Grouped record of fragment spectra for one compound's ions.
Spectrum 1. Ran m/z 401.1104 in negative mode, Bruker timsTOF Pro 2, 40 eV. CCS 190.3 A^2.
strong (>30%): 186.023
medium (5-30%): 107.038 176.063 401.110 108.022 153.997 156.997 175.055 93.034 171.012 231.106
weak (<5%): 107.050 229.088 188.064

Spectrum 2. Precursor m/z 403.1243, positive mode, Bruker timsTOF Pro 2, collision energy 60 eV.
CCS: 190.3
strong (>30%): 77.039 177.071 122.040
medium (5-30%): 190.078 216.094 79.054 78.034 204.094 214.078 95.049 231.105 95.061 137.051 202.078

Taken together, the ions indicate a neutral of 402.1177 from 401.1104 as [M-H]-, 402.1170 from 403.1243 as [M+H]+.
Q: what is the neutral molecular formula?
C19H19FN4O3S
Major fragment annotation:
from the [M+H]+ precursor, 216.094 C12H11FN3+, 204.094 C11H11FN3+, 190.078 C10H9FN3+, 79.054 C6H7+, 77.039 C6H5+
Which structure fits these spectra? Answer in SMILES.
COc1ccccc1S(=O)(=O)NC1CCc2nnc(-c3ccc(F)cc3)n2C1
